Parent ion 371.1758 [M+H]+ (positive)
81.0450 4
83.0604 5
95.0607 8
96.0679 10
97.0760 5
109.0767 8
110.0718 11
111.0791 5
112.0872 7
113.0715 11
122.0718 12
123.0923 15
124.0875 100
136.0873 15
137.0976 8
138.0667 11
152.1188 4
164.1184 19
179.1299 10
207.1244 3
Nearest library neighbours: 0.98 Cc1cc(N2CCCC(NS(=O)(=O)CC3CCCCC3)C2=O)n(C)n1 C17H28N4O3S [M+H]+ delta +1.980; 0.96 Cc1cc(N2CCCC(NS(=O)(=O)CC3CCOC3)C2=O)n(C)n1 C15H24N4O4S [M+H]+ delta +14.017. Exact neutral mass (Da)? 370.1675. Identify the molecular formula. C16H26N4O4S. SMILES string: Cc1cc(N2CCCC(NS(=O)(=O)CC3CCCCO3)C2=O)n(C)n1. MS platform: Bruker timsTOF Pro 2. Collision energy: 60 eV. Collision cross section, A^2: 189.4.
